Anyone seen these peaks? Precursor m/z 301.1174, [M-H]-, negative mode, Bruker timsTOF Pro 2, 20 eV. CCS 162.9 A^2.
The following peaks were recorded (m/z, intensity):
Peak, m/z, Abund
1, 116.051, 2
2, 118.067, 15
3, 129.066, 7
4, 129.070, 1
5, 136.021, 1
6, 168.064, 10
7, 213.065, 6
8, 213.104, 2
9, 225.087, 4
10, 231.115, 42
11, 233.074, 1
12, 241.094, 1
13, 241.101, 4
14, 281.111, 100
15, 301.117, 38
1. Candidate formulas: C10H23ClN2O6 (+0.7 ppm), C9H15FN8O3 (-1.5 ppm), C14H17F3N2O2 (+1.5 ppm), C10H24FN2O3PS (+5.8 ppm), C14H23ClN2OS (+9.0 ppm); 38 CHNOPSFCl formulas within 10 ppm
2. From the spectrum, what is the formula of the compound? C14H17F3N2O2
3. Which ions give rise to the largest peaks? 281.111 C14H15F2N2O2-, 231.115 C13H15N2O2-, 225.087 C8H12F3N2O2-, 213.065 C10H8F3N2-, 129.066 C5H9N2O2-
4. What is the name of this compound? 3-hydroxy-N-(1,1,1-trifluoro-3-phenylpropan-2-yl)pyrrolidine-1-carboxamide
5. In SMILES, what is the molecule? O=C(NC(Cc1ccccc1)C(F)(F)F)N1CCC(O)C1
